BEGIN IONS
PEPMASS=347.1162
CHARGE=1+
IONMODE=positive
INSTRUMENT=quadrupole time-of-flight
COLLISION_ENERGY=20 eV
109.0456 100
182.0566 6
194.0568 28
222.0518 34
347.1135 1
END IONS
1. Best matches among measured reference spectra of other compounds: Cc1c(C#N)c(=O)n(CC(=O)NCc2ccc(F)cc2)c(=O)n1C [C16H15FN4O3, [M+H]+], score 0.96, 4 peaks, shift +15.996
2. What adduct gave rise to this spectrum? [M+H]+
3. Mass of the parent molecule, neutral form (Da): 346.1077
4. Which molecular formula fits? C16H15FN4O4
5. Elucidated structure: N#Cc1cn(CCO)c(=O)n(CC(=O)NCc2ccc(F)cc2)c1=O
